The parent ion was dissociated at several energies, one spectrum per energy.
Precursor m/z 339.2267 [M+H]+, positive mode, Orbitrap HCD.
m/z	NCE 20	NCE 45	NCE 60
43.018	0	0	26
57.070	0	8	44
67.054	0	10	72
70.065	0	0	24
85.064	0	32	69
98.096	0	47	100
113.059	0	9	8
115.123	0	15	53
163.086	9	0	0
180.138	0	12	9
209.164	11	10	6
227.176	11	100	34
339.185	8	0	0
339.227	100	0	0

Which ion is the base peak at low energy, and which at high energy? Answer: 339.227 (C18H31N2O4+) and 98.096 (C6H12N+), respectively.
- Which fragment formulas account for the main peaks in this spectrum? 227.176 C12H23N2O2+; 209.164 C12H21N2O+; 180.138 C11H18NO+; 115.123 C6H15N2+; 98.096 C6H12N+; 85.064 C5H9O+; 70.065 C4H8N+; 67.054 C5H7+
- What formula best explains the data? C18H30N2O4
- 2D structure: CC1(CNC(=O)C2CCCOC2)CCN(C(=O)C2CCCOC2)C1
